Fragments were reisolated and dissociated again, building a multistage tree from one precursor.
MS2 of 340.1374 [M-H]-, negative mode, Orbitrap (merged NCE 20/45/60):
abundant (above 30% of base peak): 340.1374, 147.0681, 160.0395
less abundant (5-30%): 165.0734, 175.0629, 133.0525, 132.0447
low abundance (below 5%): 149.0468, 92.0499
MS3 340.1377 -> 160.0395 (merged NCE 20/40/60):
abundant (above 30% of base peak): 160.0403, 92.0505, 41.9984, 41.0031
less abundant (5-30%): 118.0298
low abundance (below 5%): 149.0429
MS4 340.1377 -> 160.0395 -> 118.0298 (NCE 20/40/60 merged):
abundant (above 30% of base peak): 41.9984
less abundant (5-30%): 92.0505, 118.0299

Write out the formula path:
C20H22NO2S- -(C11H16S)-> C9H6NO2- -(C2H2O)-> C7H4NO-
Question: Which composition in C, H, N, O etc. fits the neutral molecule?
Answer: C20H23NO2S
Question: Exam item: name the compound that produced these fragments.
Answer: N-(4-{[(4-tert-butylphenyl)sulfanyl]acetyl}phenyl)acetamide
Question: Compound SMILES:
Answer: CC(=O)Nc1ccc(C(=O)CSc2ccc(C(C)(C)C)cc2)cc1
